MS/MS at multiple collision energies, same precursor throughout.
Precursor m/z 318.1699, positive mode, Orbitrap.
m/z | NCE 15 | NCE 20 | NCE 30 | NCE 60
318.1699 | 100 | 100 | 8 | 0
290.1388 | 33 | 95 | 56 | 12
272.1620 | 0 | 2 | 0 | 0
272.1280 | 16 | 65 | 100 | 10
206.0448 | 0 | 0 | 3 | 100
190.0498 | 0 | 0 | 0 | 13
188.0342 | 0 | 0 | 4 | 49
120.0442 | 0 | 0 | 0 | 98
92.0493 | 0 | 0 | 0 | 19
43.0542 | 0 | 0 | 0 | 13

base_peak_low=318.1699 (C18H24NO4+); base_peak_high=206.0448 (C10H8NO4+)
Which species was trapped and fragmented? [M+H]+. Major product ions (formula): 290.1388 C16H20NO4+, 272.1280 C16H18NO3+, 206.0448 C10H8NO4+, 190.0498 C10H8NO3+, 188.0342 C10H6NO3+, 43.0542 C3H7+. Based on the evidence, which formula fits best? C18H23NO4. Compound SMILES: O=C(OCC)c1c(O)c2ccccc2n(CCCCCC)c1=O.
